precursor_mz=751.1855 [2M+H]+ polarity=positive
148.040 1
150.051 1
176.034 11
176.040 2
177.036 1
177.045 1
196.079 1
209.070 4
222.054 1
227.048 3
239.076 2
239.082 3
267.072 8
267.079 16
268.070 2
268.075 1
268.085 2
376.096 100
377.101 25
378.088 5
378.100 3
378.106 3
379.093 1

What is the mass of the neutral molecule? 375.0889
What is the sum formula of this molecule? C17H17N3O5S
Formula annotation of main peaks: 376.096 C17H18N3O5S+, 176.034 C9H6NO3+
Total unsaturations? 11
Inferred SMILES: CN(C)S(=O)(=O)c1cccc(NC(=O)c2ccc3c(c2)OCC(=O)N3)c1
Which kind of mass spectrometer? Bruker timsTOF Pro 2
CE: stepped 20/40/60 eV
CCS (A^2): 265.6
